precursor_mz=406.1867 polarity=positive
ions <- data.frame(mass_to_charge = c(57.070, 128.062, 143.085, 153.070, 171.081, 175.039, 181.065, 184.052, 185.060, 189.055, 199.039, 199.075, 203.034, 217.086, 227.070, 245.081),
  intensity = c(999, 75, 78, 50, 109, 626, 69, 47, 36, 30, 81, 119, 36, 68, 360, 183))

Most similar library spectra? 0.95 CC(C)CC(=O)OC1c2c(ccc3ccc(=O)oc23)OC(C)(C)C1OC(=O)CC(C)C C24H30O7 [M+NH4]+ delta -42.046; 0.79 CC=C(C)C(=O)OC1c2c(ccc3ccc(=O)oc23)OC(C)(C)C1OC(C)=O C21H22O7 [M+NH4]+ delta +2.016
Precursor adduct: [M+NH4]+
How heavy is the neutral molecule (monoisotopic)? 388.1522
Which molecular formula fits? C21H24O7
Q: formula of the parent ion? C21H28NO7+
Diagnostic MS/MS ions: 57.070 = butyl cation
Chemotaxonomic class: Pyranocoumarins
Assigned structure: o1c(=O)ccc2ccc3c(c12)C(OC(C)=O)C(OC(=O)C(C)CC)C(C)(C)O3
Title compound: Visnadine
Isolated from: Ammi visnaga, Ferulopsis hystrix
Instrument: Orbitrap ID-X
Which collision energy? NCE 60%
